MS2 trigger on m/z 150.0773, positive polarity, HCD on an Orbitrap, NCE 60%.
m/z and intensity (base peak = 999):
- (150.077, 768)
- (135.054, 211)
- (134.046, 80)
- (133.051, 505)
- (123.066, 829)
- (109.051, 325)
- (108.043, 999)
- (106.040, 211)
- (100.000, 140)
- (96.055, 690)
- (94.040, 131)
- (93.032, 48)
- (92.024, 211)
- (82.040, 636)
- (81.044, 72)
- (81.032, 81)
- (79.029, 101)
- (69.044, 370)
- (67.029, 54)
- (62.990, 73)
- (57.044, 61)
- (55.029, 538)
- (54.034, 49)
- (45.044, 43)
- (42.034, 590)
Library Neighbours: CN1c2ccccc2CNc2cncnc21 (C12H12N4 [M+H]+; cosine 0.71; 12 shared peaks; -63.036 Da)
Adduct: [M+H]+
Neutral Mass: 149.0701
Formula: C6H7N5
Fragments: 135.054 C5H5N5+; 134.046 C5H4N5+; 133.051 C6H5N4+
Class: Organoheterocyclic compounds > Imidazopyrimidines
Np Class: Alkaloids > Histidine alkaloids
Smiles: Cn1cnc(=N)c2[nH]cnc21
Name: 3-Methyladenine
